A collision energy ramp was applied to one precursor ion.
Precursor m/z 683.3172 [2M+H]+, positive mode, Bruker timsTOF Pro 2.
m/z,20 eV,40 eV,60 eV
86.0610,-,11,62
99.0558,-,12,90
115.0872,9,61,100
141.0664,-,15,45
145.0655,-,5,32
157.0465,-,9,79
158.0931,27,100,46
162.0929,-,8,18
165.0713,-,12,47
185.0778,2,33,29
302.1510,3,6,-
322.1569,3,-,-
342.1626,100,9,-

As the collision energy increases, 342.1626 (C16H22F2N3O3+) gives way to 115.0872 (C5H11N2O+) as the dominant ion.
- Annotate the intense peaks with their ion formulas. 342.1626 C16H22F2N3O3+, 165.0713 C10H10FO+, 158.0931 C6H12N3O2+, 141.0664 C6H9N2O2+, 115.0872 C5H11N2O+, 99.0558 C4H7N2O+, 86.0610 C4H8NO+
- What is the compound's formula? C16H21F2N3O3
- Molecular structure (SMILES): CCC(NC(=O)N1CCNC(=O)CC1)c1ccccc1OC(F)F
